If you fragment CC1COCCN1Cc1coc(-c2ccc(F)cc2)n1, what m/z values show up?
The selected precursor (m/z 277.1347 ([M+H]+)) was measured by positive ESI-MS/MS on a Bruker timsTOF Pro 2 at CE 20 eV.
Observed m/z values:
277.135	85	C15H18FN2O2+
176.051	100	C10H7FNO+
148.056	19	C9H7FN+
121.045	13
